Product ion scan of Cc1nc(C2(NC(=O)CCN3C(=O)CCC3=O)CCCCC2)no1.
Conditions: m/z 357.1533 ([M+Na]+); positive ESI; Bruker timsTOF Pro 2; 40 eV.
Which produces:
strong (>30%): 98.0975 154.0513 273.1213 357.1533
medium (5-30%): 126.0560
weak (<5%): 98.0607 112.0411 156.0573
CCS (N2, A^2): 181.2
